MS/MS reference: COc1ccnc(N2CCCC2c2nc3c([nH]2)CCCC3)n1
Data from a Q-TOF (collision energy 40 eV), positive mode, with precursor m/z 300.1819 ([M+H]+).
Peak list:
(147.093, 0.08) C9H11N2+
(160.100, 0.04) C10H12N2+
(175.124, 1.00) C11H15N2+
(178.098, 0.18) C9H12N3O+
CCS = 172.2
